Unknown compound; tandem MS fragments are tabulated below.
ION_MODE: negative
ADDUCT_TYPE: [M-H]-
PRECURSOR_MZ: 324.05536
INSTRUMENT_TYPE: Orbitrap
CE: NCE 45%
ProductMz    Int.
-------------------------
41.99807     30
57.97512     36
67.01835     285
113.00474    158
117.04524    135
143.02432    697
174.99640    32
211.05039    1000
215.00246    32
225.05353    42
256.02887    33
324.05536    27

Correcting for [M-H]-, the parent compound comes out at 324.05536 + 1.0073 = 325.0626 Da.
Even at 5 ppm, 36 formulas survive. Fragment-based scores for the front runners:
C13H13FN3O4P -0.4 ppm, 99%
C14H13ClFN3O3 -1.0 ppm, 99%
C15H11N5O2S -2.2 ppm, 100%
Most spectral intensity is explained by C15H11N5O2S; it sits at -2.2 ppm with RDBE 13.
Diagnostic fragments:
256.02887 C11H6N5OS-, loss of C4H4O
67.01835 C4H3O-, loss of C11H7N5OS
41.99807 CNO-, loss of C14H10N4OS; cyanate
Candidate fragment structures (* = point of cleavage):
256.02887 *C(=O)Nc1ccc(-c2nn3c(C)nnc3s2)cc1
67.01835 *c1ccco1
Assigned: N-[4-(3-methyl[1,2,4]triazolo[3,4-b][1,3,4]thiadiazol-6-yl)phenyl]-2-furamide / C15H11N5O2S / Cc1nnc2sc(-c3ccc(NC(=O)c4ccco4)cc3)nn12
